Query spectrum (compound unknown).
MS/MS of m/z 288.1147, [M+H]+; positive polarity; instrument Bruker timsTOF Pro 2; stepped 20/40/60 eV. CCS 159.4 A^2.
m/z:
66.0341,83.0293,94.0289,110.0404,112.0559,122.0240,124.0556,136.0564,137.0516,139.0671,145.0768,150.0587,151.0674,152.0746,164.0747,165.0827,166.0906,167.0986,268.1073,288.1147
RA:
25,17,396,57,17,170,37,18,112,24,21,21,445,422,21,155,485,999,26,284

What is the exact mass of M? 287.1070. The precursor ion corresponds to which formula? C15H15FN3O2+. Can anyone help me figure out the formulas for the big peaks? 167.0986 C9H12FN2+; 166.0906 C9H11FN2+; 165.0827 C9H10FN2+; 152.0746 C8H9FN2+; 151.0674 C8H8FN2+; 137.0516 C7H6FN2+; 122.0240 C6H4NO2+; 94.0289 C5H4NO+. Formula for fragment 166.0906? C9H11FN2+. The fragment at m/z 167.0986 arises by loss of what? C6H3NO2. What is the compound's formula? C15H14FN3O2. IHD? 10. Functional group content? amide; aniline nitrogen; benzene ring; pyridine; aryl fluoride. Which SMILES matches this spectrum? CN1CCN(C(=O)c2ncccc2O)c2ccc(F)cc21.
